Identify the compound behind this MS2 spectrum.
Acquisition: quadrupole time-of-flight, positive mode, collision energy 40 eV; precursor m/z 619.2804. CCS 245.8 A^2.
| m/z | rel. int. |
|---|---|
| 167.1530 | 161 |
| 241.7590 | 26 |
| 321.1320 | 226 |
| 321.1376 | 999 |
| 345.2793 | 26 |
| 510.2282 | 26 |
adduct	[2M+Na]+
neutral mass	298.1463
precursor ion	C26H44N8NaO4S2+
formula	C13H22N4O2S
rdbe	5
groups	tertiary amine; sulfonamide; piperidine; piperazine; imidazole
smiles	CCC1CN2CCCCC2CN1S(=O)(=O)c1ncc[nH]1
name	2-({3-ethyl-octahydro-1H-pyrido[1,2-a]pyrazin-2-yl}sulfonyl)-1H-imidazole
